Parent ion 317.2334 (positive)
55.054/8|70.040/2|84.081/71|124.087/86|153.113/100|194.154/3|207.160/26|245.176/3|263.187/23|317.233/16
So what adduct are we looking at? [M+H]+. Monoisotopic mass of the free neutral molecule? 316.2263. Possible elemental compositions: C18H28N4O (-0.6 ppm), C18H36S2 (+0.9 ppm), C15H29FN4O2 (-4.2 ppm); 7 CHNOPSFCl formulas within 5 ppm. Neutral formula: C18H28N4O. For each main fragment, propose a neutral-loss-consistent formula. 263.187 C14H23N4O+; 207.160 C11H19N4+; 153.113 C7H13N4+; 124.087 C6H10N3+; 84.081 C5H10N+. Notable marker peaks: 84.081 = tetrahydropyridinium (piperidine type). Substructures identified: amide, piperidine. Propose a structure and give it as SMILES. C(=O)(CC1CCCC1)N1CCCCC1c1nncn1CC1CC1. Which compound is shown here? 2-CYCLOPENTYL-1-{2-[4-(CYCLOPROPYLMETHYL)-4H-1,2,4-TRIAZOL-3-YL]PIPERIDIN-1-YL}ETHAN-1-ONE. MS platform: Orbitrap ID-X. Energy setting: 30% (normalized).
